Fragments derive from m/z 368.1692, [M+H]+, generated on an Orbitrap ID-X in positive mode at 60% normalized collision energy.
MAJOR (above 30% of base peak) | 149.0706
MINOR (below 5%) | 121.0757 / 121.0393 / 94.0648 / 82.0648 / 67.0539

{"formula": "C17H20F3N5O", "fragments": "149.0706 C8H9N2O+", "smiles": "O=C(c1cnn2c1CCCC2)N1CCC(n2ccc(C(F)(F)F)n2)CC1"}
